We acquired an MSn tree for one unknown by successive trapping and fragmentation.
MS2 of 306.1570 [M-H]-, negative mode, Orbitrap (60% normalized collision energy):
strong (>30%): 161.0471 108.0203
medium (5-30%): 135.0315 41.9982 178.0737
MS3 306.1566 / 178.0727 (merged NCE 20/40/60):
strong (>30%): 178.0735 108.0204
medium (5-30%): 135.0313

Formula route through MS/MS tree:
C14H20N5O3-, minus C7H12O2 gives C7H8N5O-
Which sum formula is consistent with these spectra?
C14H21N5O3
In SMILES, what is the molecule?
C(C)(C)CC(C)OC(=O)NC(C)c1nnc2c(=O)[nH]ccn12
